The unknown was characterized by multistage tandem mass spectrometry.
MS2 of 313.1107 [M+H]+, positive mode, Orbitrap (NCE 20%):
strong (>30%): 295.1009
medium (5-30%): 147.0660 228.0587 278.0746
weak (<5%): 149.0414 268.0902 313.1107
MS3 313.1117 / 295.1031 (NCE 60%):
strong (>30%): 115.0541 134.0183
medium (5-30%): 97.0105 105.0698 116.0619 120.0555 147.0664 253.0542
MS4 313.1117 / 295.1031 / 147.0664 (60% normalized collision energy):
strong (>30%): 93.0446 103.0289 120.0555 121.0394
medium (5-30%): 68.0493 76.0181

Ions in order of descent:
C16H17N4OS+, minus H2O gives C16H15N4S+, minus C9H8S gives C7H7N4+
Which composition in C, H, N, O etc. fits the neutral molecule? C16H16N4OS
2D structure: OC(CNc1ncnc2ncccc12)(c1cccs1)C1CC1
